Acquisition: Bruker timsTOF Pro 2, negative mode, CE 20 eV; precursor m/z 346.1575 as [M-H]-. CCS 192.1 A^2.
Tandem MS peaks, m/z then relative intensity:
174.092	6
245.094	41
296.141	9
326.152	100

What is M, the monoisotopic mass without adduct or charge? 347.1645
What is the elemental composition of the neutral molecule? C18H22FN3O3
Neutral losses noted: FH (hydrogen fluoride) to 326.152
Any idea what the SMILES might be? CC(C)c1cccc(-n2cc(O)c(C(=O)N3CC(F)CC3CO)n2)c1
